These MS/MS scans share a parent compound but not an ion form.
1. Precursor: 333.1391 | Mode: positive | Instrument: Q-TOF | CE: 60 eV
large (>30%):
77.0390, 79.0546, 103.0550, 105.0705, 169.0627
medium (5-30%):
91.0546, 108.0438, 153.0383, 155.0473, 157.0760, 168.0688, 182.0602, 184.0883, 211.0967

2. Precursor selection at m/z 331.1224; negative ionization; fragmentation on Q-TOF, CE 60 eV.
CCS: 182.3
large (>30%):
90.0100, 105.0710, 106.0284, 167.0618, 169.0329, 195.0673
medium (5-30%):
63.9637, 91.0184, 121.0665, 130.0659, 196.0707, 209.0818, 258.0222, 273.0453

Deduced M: 332.1318 from 333.1391 as [M+H]+, 332.1297 from 331.1224 as [M-H]-.
Formula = C16H20N4O2S
Fragments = from the [M+H]+ precursor, 153.0383 C8H9OS+; 105.0705 C8H9+; 103.0550 C8H7+; 79.0546 C6H7+; 77.0390 C6H5+
Smiles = CCc1ccc(S(=O)(=O)Nc2nn(C(C)(C)C)cc2C#N)cc1
